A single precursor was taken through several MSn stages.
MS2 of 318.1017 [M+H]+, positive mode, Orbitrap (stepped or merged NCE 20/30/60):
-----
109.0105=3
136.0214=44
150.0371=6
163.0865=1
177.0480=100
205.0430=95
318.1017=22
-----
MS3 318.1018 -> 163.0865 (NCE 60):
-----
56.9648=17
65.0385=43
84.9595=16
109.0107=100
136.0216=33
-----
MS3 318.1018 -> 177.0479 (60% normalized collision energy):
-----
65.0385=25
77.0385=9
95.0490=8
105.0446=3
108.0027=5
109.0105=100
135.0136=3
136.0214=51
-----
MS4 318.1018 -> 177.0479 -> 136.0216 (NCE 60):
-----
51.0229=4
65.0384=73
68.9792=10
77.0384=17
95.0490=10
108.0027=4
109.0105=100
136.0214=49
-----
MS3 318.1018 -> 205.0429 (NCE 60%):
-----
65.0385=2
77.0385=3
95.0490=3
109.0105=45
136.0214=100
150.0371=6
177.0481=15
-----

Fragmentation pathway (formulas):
C14H16N5O2S+ -(C5H7N3O2)-> C9H9N2S+ -(C2H3N)-> C7H6NS+
C14H16N5O2S+ -(C4H7N3O)-> C10H9N2OS+
Formula	C14H15N5O2S
Smiles	Cc1noc(CNC(=O)CN(C)c2nc3ccccc3s2)n1
